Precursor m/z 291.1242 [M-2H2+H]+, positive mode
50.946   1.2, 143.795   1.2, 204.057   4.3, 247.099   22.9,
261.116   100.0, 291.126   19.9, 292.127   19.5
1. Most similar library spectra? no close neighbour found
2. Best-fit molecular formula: C17H18N4O
3. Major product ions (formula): 261.116 C16H13N4+, 247.099 C15H11N4+
4. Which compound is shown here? 4-{[2-(6-hydroxypyridazin-3-yl)pyrrolidin-1-yl]methyl}-2-methylbenzonitrile
5. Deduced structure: Oc1ccc(C2CCCN2Cc2ccc(C#N)c(C)c2)nn1
6. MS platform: Bruker timsTOF Pro 2
7. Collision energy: 20 eV
8. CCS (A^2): 167.2
